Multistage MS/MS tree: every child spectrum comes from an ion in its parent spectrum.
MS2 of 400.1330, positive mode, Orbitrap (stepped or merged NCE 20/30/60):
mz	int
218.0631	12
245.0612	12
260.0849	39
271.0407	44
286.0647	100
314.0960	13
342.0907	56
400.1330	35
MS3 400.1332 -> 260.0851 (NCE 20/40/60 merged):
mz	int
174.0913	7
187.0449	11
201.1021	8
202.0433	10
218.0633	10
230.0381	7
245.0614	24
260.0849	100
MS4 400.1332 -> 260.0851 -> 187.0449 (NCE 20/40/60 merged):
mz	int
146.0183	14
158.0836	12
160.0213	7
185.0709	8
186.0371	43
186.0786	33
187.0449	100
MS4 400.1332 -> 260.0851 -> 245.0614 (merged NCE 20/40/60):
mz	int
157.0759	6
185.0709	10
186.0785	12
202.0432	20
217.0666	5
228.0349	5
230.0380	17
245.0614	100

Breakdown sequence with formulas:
C20H22N3O4S+ -(C7H8O3)-> C13H14N3OS+ -(CH3)-> C12H11N3OS+
adduct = [M+H]+
formula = C20H21N3O4S
smiles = COc1ccc2[nH]c(C)c(-c3csc(NC(=O)C4CC(=O)OC4(C)C)n3)c2c1
